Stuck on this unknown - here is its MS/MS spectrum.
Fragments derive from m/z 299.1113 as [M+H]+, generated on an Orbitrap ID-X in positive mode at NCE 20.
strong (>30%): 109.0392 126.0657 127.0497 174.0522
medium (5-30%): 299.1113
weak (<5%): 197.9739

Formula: C13H13F3N4O
Smiles: Cc1cc(C(=O)NC(C)c2ccc(C(F)(F)F)nc2)n[nH]1
